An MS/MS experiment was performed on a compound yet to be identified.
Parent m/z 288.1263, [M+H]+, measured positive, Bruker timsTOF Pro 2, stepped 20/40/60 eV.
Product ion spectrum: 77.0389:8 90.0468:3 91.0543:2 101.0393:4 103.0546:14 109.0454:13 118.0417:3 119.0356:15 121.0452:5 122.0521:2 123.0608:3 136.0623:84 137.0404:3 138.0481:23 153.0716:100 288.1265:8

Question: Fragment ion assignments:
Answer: 153.0716 C9H10FO+; 137.0404 C8H6FO+; 136.0623 C5H6N5+; 121.0452 C8H6F+; 119.0356 C5H3N4+; 109.0454 C7H6F+; 103.0546 C8H7+; 77.0389 C6H5+
Question: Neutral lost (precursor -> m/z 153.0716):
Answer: C5H5N5
Question: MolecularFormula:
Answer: C14H14FN5O
Question: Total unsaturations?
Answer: 10
Question: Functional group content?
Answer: methoxy; aniline nitrogen; benzene ring; imidazole; pyrimidine; aryl fluoride
Question: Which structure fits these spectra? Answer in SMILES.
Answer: COc1ccc(C(C)Nc2ncnc3nc[nH]c23)cc1F
